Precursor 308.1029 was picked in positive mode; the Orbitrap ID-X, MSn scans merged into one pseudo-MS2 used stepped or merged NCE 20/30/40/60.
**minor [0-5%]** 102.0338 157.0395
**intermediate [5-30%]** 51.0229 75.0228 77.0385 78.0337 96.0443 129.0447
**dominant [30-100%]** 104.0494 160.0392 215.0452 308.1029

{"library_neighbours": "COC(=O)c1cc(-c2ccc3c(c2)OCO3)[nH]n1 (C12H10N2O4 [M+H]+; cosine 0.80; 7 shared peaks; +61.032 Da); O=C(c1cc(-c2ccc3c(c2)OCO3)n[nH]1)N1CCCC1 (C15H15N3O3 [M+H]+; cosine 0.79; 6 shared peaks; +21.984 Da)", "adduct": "[M+H]+", "formula": "C17H13N3O3", "fragments": "215.0452 C11H7N2O3+, 157.0395 C9H5N2O+, 129.0447 C8H5N2+, 104.0494 C7H6N+, 102.0338 C7H4N+, 77.0385 C6H5+, 75.0228 C6H3+", "diagnostic_ions": "77.0385 = phenyl", "rdbe": "13", "class": "Benzenoids > Benzene and substituted derivatives > Anilides", "smiles": "Nc1nc2cc3c(cc2cc1C(=O)Nc1ccccc1)OCO3"}
